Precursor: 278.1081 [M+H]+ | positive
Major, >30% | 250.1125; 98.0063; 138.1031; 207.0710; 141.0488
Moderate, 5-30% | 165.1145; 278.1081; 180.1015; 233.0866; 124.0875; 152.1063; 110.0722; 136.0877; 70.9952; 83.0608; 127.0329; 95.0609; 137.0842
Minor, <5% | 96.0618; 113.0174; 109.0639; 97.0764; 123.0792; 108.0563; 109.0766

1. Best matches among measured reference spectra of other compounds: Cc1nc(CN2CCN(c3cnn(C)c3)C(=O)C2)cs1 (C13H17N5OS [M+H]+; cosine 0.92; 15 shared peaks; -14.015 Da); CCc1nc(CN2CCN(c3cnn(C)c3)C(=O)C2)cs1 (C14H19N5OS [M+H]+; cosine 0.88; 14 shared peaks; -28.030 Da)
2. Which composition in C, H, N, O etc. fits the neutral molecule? C12H15N5OS
3. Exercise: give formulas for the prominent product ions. 250.1125 C11H16N5S+, 138.1031 C7H12N3+, 98.0063 C4H4NS+
4. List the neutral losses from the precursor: CO (carbon monoxide) to 250.1125
5. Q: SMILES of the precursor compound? Cn1cc(N2CCN(Cc3cscn3)CC2=O)cn1
6. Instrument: Bruker timsTOF Pro 2
7. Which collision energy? 20/40/60 eV combined
8. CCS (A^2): 167.1
